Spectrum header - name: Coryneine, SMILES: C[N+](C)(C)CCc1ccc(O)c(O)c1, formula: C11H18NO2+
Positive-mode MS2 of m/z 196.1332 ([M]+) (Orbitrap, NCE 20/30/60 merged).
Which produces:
```text
60.0804 21 "C3H10N+"
65.0382 6 "C5H5+"
91.0538 95 "C7H7+"
119.0488 22 "C8H7O+"
137.0594 100 "C8H9O2+"
196.1331 53 "C11H18NO2+"
```
